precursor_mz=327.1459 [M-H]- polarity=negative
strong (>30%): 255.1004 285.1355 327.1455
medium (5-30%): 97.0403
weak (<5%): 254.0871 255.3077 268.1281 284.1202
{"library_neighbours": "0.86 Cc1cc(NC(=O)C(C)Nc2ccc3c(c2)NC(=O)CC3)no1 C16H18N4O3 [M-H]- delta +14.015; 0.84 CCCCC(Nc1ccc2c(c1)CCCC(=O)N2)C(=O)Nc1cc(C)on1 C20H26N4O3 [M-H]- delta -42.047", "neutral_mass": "328.1535", "formula": "C17H20N4O3", "neutral_losses": "C2H2O (ketene) to 285.1355", "groups": "amide, aniline nitrogen, benzene ring", "smiles": "c1(NC(C)C(=O)Nc2cc(C)on2)ccc2c(c1)CCN2C(C)=O", "instrument": "Bruker timsTOF Pro 2", "collision_energy": "20 eV", "ccs": "196.5"}
